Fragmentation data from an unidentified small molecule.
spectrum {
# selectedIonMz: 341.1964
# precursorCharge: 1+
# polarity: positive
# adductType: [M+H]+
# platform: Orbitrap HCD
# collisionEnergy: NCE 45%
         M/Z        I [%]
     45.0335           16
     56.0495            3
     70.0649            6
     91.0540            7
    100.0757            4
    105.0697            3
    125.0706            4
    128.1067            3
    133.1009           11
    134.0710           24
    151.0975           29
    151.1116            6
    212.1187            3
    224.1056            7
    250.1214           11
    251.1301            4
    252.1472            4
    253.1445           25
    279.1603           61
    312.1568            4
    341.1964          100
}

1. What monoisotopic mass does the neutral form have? 340.1899
2. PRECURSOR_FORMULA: C19H25N4O2+
3. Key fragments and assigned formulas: 312.1568 C17H20N4O2+, 279.1603 C17H19N4+, 253.1445 C15H17N4+, 70.0649 C4H8N+, 56.0495 C3H6N+, 45.0335 C2H5O+
4. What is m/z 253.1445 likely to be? C15H17N4+
5. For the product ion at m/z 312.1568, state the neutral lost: C2H5
6. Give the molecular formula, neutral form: C19H24N4O2
7. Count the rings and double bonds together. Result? 10
8. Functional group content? alcohol, benzene ring, pyrazole, pyrimidine
9. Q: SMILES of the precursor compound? CCc1nn2c(NCCOCCO)cc(C)nc2c1-c1ccccc1
